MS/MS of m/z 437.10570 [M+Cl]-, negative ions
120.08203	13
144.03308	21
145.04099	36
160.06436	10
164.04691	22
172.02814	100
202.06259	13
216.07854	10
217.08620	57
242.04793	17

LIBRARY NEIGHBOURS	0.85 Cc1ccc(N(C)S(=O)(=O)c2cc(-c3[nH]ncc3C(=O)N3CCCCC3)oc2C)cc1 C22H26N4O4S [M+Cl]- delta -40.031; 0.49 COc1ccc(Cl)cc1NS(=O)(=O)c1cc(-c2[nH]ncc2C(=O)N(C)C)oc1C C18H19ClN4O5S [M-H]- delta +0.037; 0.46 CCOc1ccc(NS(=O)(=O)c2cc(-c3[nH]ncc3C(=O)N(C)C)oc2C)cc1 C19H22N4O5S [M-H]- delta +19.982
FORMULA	C19H22N4O4S
SMILES	c1ccc(N(CC)S(=O)(=O)c2cc(-c3[nH]ncc3C(=O)N(C)C)oc2C)cc1
NAME	5-{4-[ETHYL(PHENYL)SULFAMOYL]-5-METHYLFURAN-2-YL}-N,N-DIMETHYL-1H-PYRAZOLE-4-CARBOXAMIDE
INSTRUMENT	Orbitrap ID-X
COLLISION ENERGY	60% (normalized)
